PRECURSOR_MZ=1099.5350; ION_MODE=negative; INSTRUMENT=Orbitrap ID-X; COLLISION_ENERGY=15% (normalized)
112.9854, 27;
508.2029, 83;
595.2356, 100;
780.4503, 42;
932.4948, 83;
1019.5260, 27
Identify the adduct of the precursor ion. [M+Cl]-. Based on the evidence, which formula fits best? C50H80N8O17. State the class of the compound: Carboxylic acids and derivatives / Amino acids, peptides, and analogues. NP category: Amino acids and Peptides > Oligopeptides. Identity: Pneumocandin B0. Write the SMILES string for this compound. N12CCC(O)C1C(=O)NC(O)C(O)CC(NC(=O)CCCCCCCCC(C)CC(C)CC)C(=O)NC(C(C)O)C(=O)N1CC(O)CC1C(=O)NC(C(O)C(O)c1ccc(O)cc1)C(=O)NC(C(O)CC(N)=O)C2=O. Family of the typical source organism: Helotiaceae.
